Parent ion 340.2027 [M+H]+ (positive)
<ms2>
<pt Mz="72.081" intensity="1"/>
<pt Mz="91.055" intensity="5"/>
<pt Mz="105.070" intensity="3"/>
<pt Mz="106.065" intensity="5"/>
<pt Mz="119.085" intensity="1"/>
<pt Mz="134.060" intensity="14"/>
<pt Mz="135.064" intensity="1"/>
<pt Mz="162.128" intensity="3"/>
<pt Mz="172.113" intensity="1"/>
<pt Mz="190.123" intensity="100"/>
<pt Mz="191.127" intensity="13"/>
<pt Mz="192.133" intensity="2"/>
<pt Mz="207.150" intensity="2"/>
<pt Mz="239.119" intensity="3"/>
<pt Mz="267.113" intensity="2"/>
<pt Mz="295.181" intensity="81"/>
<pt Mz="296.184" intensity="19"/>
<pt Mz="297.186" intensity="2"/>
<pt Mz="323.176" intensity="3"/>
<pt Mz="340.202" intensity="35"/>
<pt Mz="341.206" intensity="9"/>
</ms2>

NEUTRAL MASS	339.1947
FORMULA	C20H25N3O2
FRAGMENTS	295.181 C19H23N2O+; 190.123 C12H16NO+; 162.128 C11H16N+; 134.060 C8H8NO+; 106.065 C7H8N+; 91.055 C7H7+
SMILES	CCC(C)NC(=O)c1ccc(CNC(C(N)=O)c2ccccc2)cc1
INSTRUMENT	Bruker timsTOF Pro 2
COLLISION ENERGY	20 eV
CCS	194.8
